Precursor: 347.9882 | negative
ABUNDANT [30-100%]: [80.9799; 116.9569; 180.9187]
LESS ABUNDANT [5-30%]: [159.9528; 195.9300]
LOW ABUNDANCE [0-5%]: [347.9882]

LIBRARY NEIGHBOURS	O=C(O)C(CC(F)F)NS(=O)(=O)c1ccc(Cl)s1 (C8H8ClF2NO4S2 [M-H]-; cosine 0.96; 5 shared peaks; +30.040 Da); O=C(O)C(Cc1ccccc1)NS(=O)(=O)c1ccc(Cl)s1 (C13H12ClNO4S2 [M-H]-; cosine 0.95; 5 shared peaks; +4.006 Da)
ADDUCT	[M-H]-
CANDIDATE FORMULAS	C11H12ClN3O4S2 (-0.9 ppm), C12H11Cl2FN3O2P (+1.4 ppm), C8H13ClFN3O5S2 (-4.1 ppm), C12H7N5O4S2 (+4.4 ppm), C10H6F6NO4P (+4.6 ppm); 58 CHNOPSFCl formulas within 5 ppm
FORMULA	C11H12ClN3O4S2
RDBE	7
NAME	2-(5-chlorothiophene-2-sulfonamido)-2-(1,5-dimethyl-1H-pyrazol-4-yl)acetic acid
SMILES	Cc1c(C(NS(=O)(=O)c2ccc(Cl)s2)C(=O)O)cnn1C
INSTRUMENT	Orbitrap ID-X
COLLISION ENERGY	merged NCE 15/20/30/60
